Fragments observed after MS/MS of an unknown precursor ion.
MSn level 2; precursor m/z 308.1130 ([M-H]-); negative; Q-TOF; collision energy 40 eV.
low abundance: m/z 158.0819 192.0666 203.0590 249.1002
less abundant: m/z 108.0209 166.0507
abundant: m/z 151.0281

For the [M-H]- case the neutral comes to 308.1130 + 1.0073 = 309.1203 Da.
Candidate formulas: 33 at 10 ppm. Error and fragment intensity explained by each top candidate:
C9H20N5O5P +0.2 ppm, 100%
C15H19NO6 -3.1 ppm, 100%
C16H15N5O2 -7.4 ppm, 100%
C14H19F4NS +9.2 ppm, 100%
Product-ion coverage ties C15H19NO6 with C16H15N5O2; formula assigned as C15H19NO6 (-3.1 ppm, RDBE 7).
Explained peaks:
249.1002 C13H15NO4-, loss of C2H3O2
166.0507 C8H8NO3-, loss of C7H10O3
151.0281 C7H5NO3-, loss of C8H13O3
108.0209 C6H4O2-, loss of C9H14NO4
Structural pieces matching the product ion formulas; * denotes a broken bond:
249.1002 *C1(NC(=O)c2cccc(OC)c2O)CCOCC1
166.0507 *NC(=O)c1cccc(OC)c1O
151.0281 *NC(=O)c1cccc(O*)c1O
108.0209 *Oc1cccc(*)c1O
We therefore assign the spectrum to COc1cccc(C(=O)NC2(CC(=O)O)CCOCC2)c1O, a compound of formula C15H19NO6.
